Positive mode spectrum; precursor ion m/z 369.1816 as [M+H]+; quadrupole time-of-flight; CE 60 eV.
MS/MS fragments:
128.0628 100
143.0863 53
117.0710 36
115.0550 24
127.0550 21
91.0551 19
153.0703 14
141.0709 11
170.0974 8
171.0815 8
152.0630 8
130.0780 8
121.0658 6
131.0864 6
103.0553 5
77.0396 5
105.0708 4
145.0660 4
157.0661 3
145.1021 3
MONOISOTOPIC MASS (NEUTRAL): 368.1736
Peak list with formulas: 153.0703 C12H9+; 143.0863 C11H11+; 141.0709 C11H9+; 128.0628 C10H8+; 127.0550 C10H7+; 117.0710 C9H9+; 115.0550 C9H7+; 91.0551 C7H7+
Identify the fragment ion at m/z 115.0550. C9H7+
To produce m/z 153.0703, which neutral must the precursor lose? C9H16N2O4
Which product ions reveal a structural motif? 91.0551 = benzyl/tropylium
Neutral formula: C21H24N2O4
Proposed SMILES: O=C(O)c1ccccc1C1CCN(C(=O)NCCc2cccc(O)c2)CC1
Compound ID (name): 2-(1-{[2-(3-hydroxyphenyl)ethyl]carbamoyl}piperidin-4-yl)benzoic acid
